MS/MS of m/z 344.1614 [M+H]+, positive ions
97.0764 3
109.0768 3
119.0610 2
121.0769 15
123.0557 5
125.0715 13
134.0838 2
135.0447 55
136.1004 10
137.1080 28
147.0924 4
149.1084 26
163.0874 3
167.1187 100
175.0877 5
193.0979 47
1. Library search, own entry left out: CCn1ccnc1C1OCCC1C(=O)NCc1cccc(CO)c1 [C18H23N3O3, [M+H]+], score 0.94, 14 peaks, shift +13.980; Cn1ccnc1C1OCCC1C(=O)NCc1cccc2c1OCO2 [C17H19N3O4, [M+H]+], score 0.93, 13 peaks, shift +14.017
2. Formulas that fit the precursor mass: C16H26NO5P (-2.1 ppm), C18H21N3O4 (+2.7 ppm), C10H25N5O6S (+4.6 ppm), C11H18FN9O3 (+7.2 ppm), C14H23FN5O2P (-9.4 ppm); 51 CHNOPSFCl formulas within 10 ppm
3. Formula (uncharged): C18H21N3O4
4. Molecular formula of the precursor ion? C18H22N3O4+
5. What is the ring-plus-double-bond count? 10
6. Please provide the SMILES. CCn1ccnc1C1OCCC1C(=O)NCc1cccc2c1OCO2
7. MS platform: Bruker timsTOF Pro 2
8. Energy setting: 40 eV
9. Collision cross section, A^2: 181.8
